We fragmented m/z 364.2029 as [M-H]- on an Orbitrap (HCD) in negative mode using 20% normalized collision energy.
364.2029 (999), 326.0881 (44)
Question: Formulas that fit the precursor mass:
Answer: C22H27N3O2 (-0.4 ppm), C15H27N9S (-2.3 ppm), C16H33Cl2N5 (-3.1 ppm), C19H28FN3O3 (-3.5 ppm); 16 CHNOPSFCl formulas within 5 ppm
Question: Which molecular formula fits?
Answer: C22H27N3O2
Question: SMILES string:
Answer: Cc1ccc2c(C(=O)N3CCCCCC3)cc(NC(=O)C3CCC3)cc2n1
Question: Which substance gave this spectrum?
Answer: N-[5-(AZEPANE-1-CARBONYL)-2-METHYLQUINOLIN-7-YL]CYCLOBUTANECARBOXAMIDE
